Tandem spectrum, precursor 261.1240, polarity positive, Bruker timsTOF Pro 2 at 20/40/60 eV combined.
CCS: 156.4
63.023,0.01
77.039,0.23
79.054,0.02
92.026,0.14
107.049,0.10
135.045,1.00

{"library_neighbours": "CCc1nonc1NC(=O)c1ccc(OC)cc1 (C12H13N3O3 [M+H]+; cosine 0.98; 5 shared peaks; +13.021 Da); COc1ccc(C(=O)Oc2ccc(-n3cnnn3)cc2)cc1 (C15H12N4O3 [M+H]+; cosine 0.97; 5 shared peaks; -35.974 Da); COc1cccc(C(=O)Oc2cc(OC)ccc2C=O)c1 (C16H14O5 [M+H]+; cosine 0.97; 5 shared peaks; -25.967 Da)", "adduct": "[M+H]+", "neutral_mass": "260.1161", "formula": "C14H16N2O3", "name": "4-methoxy-N-methyl-N-[(5-methyl-1,2-oxazol-3-yl)methyl]benzamide", "smiles": "C(=O)(c1ccc(OC)cc1)N(C)Cc1cc(C)on1"}
